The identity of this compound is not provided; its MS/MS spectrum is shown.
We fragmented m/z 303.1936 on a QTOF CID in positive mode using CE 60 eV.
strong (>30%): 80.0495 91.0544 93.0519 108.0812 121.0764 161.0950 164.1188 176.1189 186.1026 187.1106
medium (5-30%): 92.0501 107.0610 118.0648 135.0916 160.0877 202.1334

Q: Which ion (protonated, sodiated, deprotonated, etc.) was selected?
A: [M+H]+
Q: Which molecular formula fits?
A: C15H22N6O
Q: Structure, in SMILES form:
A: CCc1cc(CC)nc(N2CC(OC)C(c3c[nH]nn3)C2)n1
